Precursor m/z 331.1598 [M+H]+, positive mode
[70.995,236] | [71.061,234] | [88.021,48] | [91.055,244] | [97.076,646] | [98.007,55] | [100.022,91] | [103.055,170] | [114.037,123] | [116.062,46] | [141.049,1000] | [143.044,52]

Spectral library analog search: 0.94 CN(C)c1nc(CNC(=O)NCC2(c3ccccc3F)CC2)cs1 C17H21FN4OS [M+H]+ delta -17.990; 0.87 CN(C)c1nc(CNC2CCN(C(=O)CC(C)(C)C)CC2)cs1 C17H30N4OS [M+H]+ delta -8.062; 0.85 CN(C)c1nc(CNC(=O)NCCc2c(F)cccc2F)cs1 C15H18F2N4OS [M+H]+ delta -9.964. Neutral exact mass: 330.1514. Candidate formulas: C14H23FN4O2S (-0.2 ppm), C12H25F2N2O4P (+1.6 ppm), C17H22N4OS (+3.3 ppm), C9H26N6O3S2 (+5.3 ppm), C12H27ClN2O6 (-9.8 ppm); 45 CHNOPSFCl formulas within 10 ppm. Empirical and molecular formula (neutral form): C17H22N4OS. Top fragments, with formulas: 141.049 C6H9N2S+; 103.055 C8H7+; 97.076 C5H9N2+; 91.055 C7H7+; 71.061 C3H7N2+. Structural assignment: C(=O)(NCc1csc(N(C)C)n1)NCC1(c2ccccc2)CC1. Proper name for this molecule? 1-{[2-(dimethylamino)-1,3-thiazol-4-yl]methyl}-3-[(1-phenylcyclopropyl)methyl]urea. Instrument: Bruker timsTOF Pro 2. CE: 60 eV. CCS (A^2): 175.4.
